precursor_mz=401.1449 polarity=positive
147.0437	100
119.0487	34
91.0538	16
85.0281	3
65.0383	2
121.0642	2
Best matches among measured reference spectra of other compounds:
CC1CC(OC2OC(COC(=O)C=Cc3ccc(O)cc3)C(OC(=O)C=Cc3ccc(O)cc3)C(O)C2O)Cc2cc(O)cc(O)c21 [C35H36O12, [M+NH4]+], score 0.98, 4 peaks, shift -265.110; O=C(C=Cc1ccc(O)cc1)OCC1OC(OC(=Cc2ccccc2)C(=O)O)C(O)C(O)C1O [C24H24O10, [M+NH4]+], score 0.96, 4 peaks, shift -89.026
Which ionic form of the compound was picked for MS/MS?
[M+H]+
Calc. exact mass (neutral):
400.1369
Which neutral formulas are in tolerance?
C11H23F2N8O2PS (+1.5 ppm), C18H24O10 (+1.7 ppm), C20H21FN4O2S (+1.7 ppm); 79 CHNOPSFCl formulas within 5 ppm
Molecular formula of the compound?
C18H24O10
Fragmentation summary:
147.0437 C9H7O2+; 119.0487 C8H7O+; 91.0538 C7H7+
Ontology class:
Lipids and lipid-like molecules / Glycerolipids
Top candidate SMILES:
O=C(C=Cc1ccc(O)cc1)OCC(O)COC1OC(CO)C(O)C(O)C1O
Annotated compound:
Regaloside A
Organisms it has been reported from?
Lilium brownii, Lilium auratum, Fritillaria camschatcensis, among others
MS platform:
Orbitrap ID-X
CE:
60% (normalized)
